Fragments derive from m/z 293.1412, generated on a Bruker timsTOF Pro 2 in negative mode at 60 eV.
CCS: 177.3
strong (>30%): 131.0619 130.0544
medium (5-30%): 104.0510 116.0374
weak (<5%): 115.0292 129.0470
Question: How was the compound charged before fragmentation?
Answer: [M-H]-
Question: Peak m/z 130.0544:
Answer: C8H6N2-
Question: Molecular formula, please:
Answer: C17H18N4O
Question: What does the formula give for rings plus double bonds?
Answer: 11
Question: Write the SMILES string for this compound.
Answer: [nH]1nc(C(=O)Nc2ccccc2N(C)C)c2cc(C)ccc12
